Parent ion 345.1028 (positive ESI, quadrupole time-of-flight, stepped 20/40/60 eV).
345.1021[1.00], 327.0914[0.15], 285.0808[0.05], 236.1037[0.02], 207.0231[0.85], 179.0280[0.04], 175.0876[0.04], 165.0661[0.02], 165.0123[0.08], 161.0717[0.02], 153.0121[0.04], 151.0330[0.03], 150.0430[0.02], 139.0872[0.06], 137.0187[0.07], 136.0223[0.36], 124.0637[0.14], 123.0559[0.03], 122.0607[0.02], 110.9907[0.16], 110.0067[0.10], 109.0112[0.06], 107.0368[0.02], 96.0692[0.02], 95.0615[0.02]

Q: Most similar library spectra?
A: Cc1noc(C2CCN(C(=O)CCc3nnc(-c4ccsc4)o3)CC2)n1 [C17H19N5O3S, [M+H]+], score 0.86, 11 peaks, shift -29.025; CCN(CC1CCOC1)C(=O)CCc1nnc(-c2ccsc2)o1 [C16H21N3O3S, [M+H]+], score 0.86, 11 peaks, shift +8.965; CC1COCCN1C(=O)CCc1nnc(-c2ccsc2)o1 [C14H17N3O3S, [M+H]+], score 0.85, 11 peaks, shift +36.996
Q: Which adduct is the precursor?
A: [M+H]+
Q: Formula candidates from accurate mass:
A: C11H19F3N4OS2 (+0.8 ppm), C15H18ClF5O (-3.2 ppm), C16H16N4O3S (+3.5 ppm), C10H17N8O2PS (+6.5 ppm); 94 CHNOPSFCl formulas within 10 ppm
Q: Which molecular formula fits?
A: C16H16N4O3S
Q: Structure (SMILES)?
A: c1(OC)ccc(NC(=O)CCc2nnc(-c3ccsc3)o2)c(C)n1
Q: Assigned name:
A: N-(6-methoxy-2-methylpyridin-3-yl)-3-[5-(thiophen-3-yl)-1,3,4-oxadiazol-2-yl]propanamide
